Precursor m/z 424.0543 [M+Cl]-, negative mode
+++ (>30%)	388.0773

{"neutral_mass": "389.0846", "candidate_formulas": "C18H22ClF2NS2 (-0.3 ppm), C12H21ClF5NO3S (-0.5 ppm), C26H12FNO2 (-0.8 ppm), C18H16FN3O4S (+0.9 ppm), C23H13F2NO3 (-3.7 ppm); 82 CHNOPSFCl formulas within 5 ppm", "formula": "C18H16FN3O4S", "precursor_ion": "C18H16ClFN3O4S-", "neutral_losses": "ClH (hydrogen chloride) to 388.0773", "smiles": "Cc1ccc(S(=O)(=O)n2ccn(CC(=O)Nc3cccc(F)c3)c2=O)cc1", "instrument": "Orbitrap ID-X", "collision_energy": "15% (normalized)"}
